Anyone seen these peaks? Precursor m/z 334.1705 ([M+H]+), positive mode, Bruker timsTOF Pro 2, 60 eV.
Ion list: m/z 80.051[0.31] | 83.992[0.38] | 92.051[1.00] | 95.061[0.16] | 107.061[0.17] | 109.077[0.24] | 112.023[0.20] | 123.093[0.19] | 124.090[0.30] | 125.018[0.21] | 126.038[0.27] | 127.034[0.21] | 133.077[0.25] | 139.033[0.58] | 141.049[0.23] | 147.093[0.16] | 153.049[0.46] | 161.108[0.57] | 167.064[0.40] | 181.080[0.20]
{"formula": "C16H23N5OS", "smiles": "Cc1n[nH]c(C)c1NC(=O)CSc1ncc(C(C)C)n1C1CC1"}
